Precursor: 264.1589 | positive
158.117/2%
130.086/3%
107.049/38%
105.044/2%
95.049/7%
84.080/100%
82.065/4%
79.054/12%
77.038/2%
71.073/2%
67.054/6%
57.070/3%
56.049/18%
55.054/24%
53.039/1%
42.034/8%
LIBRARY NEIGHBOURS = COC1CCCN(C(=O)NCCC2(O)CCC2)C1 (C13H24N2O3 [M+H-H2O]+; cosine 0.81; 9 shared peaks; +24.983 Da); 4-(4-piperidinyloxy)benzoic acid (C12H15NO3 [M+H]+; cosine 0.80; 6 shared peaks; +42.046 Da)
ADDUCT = [M+H]+
CANDIDATE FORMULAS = C10H22ClN5O (+1.3 ppm), C9H22N5O2P (+1.9 ppm), C15H21NO3 (-2.0 ppm), C8H21N7OS (-4.6 ppm); 6 CHNOPSFCl formulas within 5 ppm
FORMULA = C15H21NO3
RDBE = 6
SMILES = CCOC(=O)CN1Cc2ccccc2OC(C)(C)C1
NAME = ethyl 2-(2,2-dimethyl-2,3,4,5-tetrahydro-1,4-benzoxazepin-4-yl)acetate
INSTRUMENT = Orbitrap ID-X
COLLISION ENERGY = NCE 60%
